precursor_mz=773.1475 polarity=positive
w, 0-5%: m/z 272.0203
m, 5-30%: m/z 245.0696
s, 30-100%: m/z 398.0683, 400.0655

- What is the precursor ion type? [2M+Na]+
- Neutral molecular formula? C18H15ClFN3O3
- Which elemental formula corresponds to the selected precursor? C36H30Cl2F2N6NaO6+
- What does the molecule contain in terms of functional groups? amide; benzene ring; aryl fluoride; aryl chloride
- Identify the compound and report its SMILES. CCC(Oc1ccccc1F)C(=O)Nc1nonc1-c1ccc(Cl)cc1
- Instrument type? Bruker timsTOF Pro 2
- CE: stepped 20/40/60 eV
- CCS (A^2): 284.6
